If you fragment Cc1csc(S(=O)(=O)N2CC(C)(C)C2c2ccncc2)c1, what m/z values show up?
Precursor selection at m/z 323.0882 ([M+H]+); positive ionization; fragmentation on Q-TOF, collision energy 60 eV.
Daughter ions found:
# mass int label
79.043 100.0 C5H5N+
105.045 62.8 C6H5N2+
80.050 32.0 C5H6N+
93.058 20.4 C6H7N+
119.064 17.3
120.082 13.7 C8H10N+
118.066 13.2 C8H8N+
134.097 11.2 C9H12N+
106.066 9.8
145.077 6.8 C9H9N2+
147.092 6.3 C9H11N2+
107.061 5.6 C6H7N2+
CCS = 177.0
